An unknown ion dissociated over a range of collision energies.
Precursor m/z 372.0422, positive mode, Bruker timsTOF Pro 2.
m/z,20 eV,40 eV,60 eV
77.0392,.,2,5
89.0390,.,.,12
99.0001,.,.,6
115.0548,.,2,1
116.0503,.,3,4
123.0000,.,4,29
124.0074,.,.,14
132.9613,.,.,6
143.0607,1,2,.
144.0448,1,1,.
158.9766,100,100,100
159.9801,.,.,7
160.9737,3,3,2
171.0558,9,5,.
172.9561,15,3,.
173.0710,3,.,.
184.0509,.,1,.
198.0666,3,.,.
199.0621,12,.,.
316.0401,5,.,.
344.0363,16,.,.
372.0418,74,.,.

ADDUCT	[M+H]+
FRAGMENTS	158.9766 C7H5Cl2+, 124.0074 C7H5Cl+, 123.0000 C7H4Cl+, 89.0390 C7H5+
FORMULA	C17H11Cl2N5O
NAME	3-[(2,5-dichlorophenyl)methyl]-7-phenyl-3H,4H,7H-pyrazolo[3,4-d][1,2,3]triazin-4-one
SMILES	O=c1c2cnn(-c3ccccc3)c2nnn1Cc1cc(Cl)ccc1Cl
